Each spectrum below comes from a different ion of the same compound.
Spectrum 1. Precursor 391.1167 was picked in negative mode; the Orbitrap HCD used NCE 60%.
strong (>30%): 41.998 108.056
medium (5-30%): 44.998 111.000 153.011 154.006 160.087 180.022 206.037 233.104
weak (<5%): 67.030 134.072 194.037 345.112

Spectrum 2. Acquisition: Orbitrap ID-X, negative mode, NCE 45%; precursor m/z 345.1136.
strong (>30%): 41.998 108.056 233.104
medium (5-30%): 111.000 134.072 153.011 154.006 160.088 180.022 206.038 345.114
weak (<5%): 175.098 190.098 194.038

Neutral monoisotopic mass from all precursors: 346.1185 from 391.1167 as [M+HCOO]-; 346.1209 from 345.1136 as [M-H]-.
Provide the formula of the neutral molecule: C17H19ClN4O2
Identify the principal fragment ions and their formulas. from the [M+HCOO]- precursor, 233.104 C11H13N4O2-; 180.022 C9H7ClNO-; 153.011 C8H6ClO-; 108.056 C5H6N3-; 41.998 CNO-
Inferred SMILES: Cc1nccc(NC2COCCC2NC(=O)c2ccc(Cl)cc2)n1
Which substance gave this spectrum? 4-chloro-N-[(3S,4S)-3-[(2-methylpyrimidin-4-yl)amino]oxan-4-yl]benzamide
